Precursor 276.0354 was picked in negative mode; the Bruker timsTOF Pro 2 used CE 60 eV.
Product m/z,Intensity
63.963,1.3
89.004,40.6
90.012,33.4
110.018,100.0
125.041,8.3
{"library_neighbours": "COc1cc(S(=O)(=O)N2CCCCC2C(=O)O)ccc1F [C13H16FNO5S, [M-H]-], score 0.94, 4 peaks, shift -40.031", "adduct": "[M-H]-", "neutral_mass": "277.0420", "formula": "C10H12FNO5S", "fragments": "125.041 C7H6FO-, 110.018 C6H3FO-", "smiles": "COc1cc(S(=O)(=O)N(C)CC(=O)O)ccc1F"}
